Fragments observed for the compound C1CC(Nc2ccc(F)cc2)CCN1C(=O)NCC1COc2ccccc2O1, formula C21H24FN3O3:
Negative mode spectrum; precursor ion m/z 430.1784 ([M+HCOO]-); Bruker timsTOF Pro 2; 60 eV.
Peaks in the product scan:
108.0213 (31), 109.0281 (23, C6H5O2-), 109.0315 (59), 110.0420 (72, C6H5FN-), 136.0560 (100, C8H7FN-), 191.0966 (4), 193.1138 (49, C11H14FN2-)
CCS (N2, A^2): 208.3
